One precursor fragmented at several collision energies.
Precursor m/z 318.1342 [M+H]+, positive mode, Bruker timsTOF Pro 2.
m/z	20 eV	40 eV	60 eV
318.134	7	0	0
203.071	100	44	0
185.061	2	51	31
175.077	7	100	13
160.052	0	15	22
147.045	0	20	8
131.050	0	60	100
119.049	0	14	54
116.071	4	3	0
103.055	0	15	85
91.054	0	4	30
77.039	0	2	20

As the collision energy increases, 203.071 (C12H11O3+) gives way to 131.050 (C9H7O+) as the dominant ion.
{"formula": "C17H19NO5", "smiles": "O=C(O)C1CCCN1C(=O)C1CC1c1ccc2c(c1)OCCO2"}
